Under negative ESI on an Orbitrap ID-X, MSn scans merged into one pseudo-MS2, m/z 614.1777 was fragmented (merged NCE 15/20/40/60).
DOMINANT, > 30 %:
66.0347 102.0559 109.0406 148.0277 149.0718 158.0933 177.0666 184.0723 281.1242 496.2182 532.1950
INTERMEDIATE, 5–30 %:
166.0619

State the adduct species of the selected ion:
[M+HCOO]-
Molecular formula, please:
C25H33Cl2N5O6
Which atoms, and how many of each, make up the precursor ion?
C26H34Cl2N5O8-
Main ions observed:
532.1950 C25H31ClN5O6-, 496.2182 C25H30N5O6-
What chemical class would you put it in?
Hybrid peptides
How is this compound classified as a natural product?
Amino acids and Peptides; Oligopeptides; Cyclic peptides
Inferred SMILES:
CCC1NC(=O)C2C(Cl)C(Cl)CN2C(=O)C(CC)NC(=O)CC(c2ccccc2)NC(=O)C(CO)NC1=O
Exam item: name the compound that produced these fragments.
actinc
